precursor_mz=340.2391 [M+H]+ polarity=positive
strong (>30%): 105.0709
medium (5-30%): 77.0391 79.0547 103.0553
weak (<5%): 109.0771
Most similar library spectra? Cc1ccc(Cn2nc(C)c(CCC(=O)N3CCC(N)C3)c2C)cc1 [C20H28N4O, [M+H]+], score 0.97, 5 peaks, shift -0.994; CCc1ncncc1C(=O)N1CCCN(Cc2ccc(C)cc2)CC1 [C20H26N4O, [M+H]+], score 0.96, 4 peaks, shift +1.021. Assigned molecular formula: C21H29N3O. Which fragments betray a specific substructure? 77.0391 = phenyl. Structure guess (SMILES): C1CCCCN1C(=O)CCc1c(C)nn(Cc2ccc(C)cc2)c1C. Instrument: Bruker timsTOF Pro 2. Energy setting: 60 eV. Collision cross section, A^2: 190.7.
